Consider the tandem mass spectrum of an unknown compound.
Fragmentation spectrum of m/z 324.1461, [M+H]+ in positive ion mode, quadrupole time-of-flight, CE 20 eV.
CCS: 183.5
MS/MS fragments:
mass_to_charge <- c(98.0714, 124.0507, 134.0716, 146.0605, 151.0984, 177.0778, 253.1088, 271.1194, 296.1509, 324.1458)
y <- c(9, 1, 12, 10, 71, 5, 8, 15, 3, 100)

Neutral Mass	323.1382
Precursor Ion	C17H18N5O2+
Formula	C17H17N5O2
Groups	amide; lactam; nitrile; benzene ring; pyrazole
Smiles	Cc1cc(NC(=O)Cc2ccc3c(c2)NC(=O)C3)n(CCC#N)n1
